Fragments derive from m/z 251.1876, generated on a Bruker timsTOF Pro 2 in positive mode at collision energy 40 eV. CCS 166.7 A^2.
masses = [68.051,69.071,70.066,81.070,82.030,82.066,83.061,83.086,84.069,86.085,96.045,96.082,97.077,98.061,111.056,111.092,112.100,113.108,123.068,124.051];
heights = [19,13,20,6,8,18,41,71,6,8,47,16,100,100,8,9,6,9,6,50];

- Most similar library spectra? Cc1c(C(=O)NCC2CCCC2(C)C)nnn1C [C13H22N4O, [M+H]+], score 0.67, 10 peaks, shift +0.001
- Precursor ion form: [M+H]+
- Neutral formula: C13H22N4O
- Can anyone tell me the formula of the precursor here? C13H23N4O+
- Product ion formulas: 124.051 C5H6N3O+, 98.061 C5H8NO+, 83.086 C6H11+
- Neutral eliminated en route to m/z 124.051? C8H17N
- What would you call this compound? 1,5-dimethyl-N-[2-(1-methylcyclopentyl)ethyl]-1H-1,2,3-triazole-4-carboxamide
- Connectivity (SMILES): Cc1c(C(=O)NCCC2(C)CCCC2)nnn1C
